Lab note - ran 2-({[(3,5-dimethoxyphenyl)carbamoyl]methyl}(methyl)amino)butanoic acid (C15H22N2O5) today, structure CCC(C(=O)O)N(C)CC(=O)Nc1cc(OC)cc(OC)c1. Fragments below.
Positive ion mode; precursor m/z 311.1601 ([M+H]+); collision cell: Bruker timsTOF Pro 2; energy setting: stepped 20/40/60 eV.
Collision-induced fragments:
m/z, INTENSITY, ion
311.161, 58, C15H23N2O5+
265.155, 292, C14H21N2O3+
194.119, 21, 
154.087, 29, C8H12NO2+
130.087, 999, C6H12NO2+
102.092, 484, C5H12NO+
102.056, 33, C4H8NO2+
84.082, 175, C5H10N+
72.082, 176, C4H10N+
Ion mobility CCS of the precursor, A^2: 176.1
